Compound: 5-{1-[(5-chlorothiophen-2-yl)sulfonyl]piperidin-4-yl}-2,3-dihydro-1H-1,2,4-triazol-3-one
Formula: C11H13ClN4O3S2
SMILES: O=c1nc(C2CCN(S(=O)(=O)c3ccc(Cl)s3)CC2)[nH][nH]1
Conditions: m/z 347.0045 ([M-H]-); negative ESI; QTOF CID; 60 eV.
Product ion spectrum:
| m/z | rel. int. |
|---|---|
| 77.9652 | 128 |
| 79.9707 | 53 |
| 80.9801 | 886 |
| 116.9548 | 508 |
| 159.9535 | 999 |
| 167.0922 | 64 |
| 195.9314 | 67 |
CCS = 191.8
